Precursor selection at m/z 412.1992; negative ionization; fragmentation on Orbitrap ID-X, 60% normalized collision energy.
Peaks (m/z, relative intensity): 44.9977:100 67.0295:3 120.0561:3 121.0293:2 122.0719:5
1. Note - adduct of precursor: [M+HCOO]-
2. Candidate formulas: C11H27FN9O2P (+0.2 ppm), C20H25N5O2 (+0.5 ppm), C18H30N3O3P (-4.0 ppm); 18 CHNOPSFCl formulas within 5 ppm
3. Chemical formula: C20H25N5O2
4. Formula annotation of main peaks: 122.0719 C6H8N3-
5. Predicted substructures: amide, urea, benzene ring, piperidine, imidazole
6. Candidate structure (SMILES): c1cc(C(=O)N2CCCCC2)ccc1CNC(=O)N1CCn2cncc2C1
